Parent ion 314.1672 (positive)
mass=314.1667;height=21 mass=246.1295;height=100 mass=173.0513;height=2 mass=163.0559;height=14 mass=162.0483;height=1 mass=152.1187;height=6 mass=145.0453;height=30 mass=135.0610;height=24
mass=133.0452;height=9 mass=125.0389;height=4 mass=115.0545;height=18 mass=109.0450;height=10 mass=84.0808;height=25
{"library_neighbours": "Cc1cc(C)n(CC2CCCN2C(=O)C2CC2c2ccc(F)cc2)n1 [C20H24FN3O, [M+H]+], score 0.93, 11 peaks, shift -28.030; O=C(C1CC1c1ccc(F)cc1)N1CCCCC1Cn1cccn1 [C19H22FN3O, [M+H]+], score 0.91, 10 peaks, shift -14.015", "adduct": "[M+H]+", "neutral_mass": "313.1590", "formula": "C18H20FN3O", "fragments": "246.1295 C15H17FNO+, 163.0559 C10H8FO+, 145.0453 C10H6F+, 135.0610 C9H8F+, 133.0452 C9H6F+, 115.0545 C9H7+, 109.0450 C7H6F+, 84.0808 C5H10N+", "diagnostic_ions": "109.0450 = fluorobenzyl", "groups": "amide, benzene ring, pyrrolidine, pyrazole, aryl fluoride", "smiles": "C1CC(Cn2cccn2)N(C(=O)C2CC2c2cccc(F)c2)C1", "instrument": "Bruker timsTOF Pro 2", "collision_energy": "stepped 20/40/60 eV", "ccs": "178.7"}
